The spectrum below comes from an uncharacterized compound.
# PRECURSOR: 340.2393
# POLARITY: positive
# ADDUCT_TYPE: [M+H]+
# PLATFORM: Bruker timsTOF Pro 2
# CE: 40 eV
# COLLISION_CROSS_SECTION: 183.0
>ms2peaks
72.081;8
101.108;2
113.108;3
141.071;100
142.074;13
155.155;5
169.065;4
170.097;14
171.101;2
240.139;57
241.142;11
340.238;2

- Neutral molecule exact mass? 339.2311
- Which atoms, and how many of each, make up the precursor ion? C21H30N3O+
- Interpreted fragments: 240.139 C16H18NO+, 170.097 C12H12N+, 169.065 C12H9O+, 155.155 C9H19N2+, 141.071 C11H9+, 113.108 C6H13N2+, 72.081 C4H10N+
- Peak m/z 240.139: C16H18NO+
- Precursor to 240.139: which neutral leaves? C5H12N2
- State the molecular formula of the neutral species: C21H29N3O
- From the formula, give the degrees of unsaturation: 9
- What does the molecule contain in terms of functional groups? amide; tertiary amine; benzene ring; piperazine
- Propose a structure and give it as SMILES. CC(CNC(=O)Cc1ccc2ccccc2c1)CN1CCN(C)CC1
